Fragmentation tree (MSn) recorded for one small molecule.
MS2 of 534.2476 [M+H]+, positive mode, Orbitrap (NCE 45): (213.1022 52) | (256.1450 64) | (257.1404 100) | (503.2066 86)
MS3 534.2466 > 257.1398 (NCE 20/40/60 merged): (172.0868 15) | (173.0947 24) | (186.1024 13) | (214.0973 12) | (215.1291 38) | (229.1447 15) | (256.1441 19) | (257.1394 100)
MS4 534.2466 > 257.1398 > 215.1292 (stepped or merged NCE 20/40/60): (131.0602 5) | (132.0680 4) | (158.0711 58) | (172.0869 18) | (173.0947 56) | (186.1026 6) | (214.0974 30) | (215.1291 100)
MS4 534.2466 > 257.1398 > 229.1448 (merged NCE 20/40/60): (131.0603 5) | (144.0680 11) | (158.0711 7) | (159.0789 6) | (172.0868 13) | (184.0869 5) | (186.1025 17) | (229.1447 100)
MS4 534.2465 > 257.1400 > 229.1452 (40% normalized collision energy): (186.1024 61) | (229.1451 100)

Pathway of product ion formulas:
C30H31F3N5O+ -(C16H14F3N)-> C14H17N4O+ -(C2H2O)-> C12H15N4+
C30H31F3N5O+ -(C16H14F3N)-> C14H17N4O+ -(CO)-> C13H17N4+
C30H31F3N5O+ -(C16H14F3N)-> C14H17N4O+ -(CO)-> C13H17N4+
{"formula": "C30H30F3N5O", "name": "ILK-IN-2", "smiles": "CNC(=O)CCc1cc(-c2ccc(-c3ccc(C(F)(F)F)cc3)cc2)nn1-c1ccc(N2CCNCC2)cc1"}
